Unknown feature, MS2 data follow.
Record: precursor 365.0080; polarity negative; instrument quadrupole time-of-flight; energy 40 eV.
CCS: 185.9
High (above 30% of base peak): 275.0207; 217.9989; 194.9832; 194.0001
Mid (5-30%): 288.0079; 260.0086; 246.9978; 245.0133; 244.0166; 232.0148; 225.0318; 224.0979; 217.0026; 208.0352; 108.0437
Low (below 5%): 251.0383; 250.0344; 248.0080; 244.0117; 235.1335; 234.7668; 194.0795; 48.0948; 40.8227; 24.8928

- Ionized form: [M-H]-
- Formula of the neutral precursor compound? C14H11Cl2F3N2O2
- SMILES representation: Cc1noc(Cl)c1CCC(=O)Nc1ccc(Cl)c(C(F)(F)F)c1
